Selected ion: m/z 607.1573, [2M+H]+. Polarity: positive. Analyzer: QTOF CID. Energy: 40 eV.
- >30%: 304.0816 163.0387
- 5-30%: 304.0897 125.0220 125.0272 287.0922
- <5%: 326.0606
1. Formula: C15H13NO6
2. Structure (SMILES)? O=C(O)c1ccc(CNC(=O)c2cccc3c2OCCO3)o1
